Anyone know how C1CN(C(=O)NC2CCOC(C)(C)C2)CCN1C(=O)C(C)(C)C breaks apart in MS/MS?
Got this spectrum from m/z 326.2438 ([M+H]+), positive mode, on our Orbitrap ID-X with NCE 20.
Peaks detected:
57.0698 (30), 69.0697 (4), 87.0915 (10), 95.0854 (30), 113.0708 (6), 113.0960 (9), 130.0974 (4), 168.1130 (2), 171.1491 (72), 214.1549 (100), 240.1705 (11), 252.1703 (3), 326.2434 (13)
